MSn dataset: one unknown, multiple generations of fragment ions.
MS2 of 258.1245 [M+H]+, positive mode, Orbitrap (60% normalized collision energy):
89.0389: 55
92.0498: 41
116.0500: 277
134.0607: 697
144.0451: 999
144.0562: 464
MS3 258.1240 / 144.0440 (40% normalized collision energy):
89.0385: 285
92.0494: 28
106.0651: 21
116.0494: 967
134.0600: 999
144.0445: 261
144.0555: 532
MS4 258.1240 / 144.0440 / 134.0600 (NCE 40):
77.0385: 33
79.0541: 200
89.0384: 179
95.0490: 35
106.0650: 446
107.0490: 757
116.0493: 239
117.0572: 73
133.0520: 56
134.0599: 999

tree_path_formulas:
C14H16N3O2+, minus C5H10N2O gives C9H6NO+
{"formula": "C14H15N3O2", "smiles": "O=C1CN(C(=O)c2ccc3cc[nH]c3c2)CCCN1"}
